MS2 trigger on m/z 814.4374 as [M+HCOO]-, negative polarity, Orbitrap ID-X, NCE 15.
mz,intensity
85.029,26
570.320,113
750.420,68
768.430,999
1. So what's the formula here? C43H63NO11
2. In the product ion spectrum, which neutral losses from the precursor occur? CH2O2 (formic acid from the adduct) to 768.430
3. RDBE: 13
4. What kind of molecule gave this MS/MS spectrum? Macrolides and analogues / Milbemycins
5. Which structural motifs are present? lactone, alcohol, methoxy
6. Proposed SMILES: COC1CC(OC2C(C)=CCC3CC(CC4(CCC(C)C(C5CCCCC5)O4)O3)OC(=O)C3C=C(C)C(=NO)C4OCC(=CC=CC2C)C34O)OC(C)C1O
7. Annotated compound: selamectin
